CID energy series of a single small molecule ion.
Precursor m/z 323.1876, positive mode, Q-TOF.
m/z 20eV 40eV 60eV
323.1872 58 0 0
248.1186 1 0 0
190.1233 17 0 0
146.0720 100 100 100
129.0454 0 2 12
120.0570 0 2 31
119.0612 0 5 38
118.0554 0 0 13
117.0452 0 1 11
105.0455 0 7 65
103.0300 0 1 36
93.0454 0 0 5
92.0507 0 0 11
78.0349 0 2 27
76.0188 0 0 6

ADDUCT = [M+H-H2O]+
FORMULA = C19H24N4O2
NAME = 3-(2-methoxyphenyl)-1-[4-(2-methylpyrimidin-4-yl)piperazin-1-yl]propan-1-one
SMILES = COc1ccccc1CCC(=O)N1CCN(c2ccnc(C)n2)CC1
